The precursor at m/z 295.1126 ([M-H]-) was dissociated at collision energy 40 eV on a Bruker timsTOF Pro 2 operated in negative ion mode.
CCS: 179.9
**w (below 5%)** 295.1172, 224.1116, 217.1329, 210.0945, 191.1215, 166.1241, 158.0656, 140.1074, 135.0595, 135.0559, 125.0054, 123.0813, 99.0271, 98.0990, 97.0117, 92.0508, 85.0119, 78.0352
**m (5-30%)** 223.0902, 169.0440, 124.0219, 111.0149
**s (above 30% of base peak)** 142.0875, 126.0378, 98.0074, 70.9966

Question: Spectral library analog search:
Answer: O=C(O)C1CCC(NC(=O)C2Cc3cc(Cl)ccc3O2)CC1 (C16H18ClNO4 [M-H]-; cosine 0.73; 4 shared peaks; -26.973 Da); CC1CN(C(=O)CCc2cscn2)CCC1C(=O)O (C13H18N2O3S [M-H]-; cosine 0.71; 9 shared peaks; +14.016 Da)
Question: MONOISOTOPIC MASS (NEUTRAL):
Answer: 296.1195
Question: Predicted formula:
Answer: C14H20N2O3S
Question: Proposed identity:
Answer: 2-{1-[3-(4-methyl-1,3-thiazol-5-yl)propanoyl]piperidin-4-yl}acetic acid
Question: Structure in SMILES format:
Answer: Cc1ncsc1CCC(=O)N1CCC(CC(=O)O)CC1
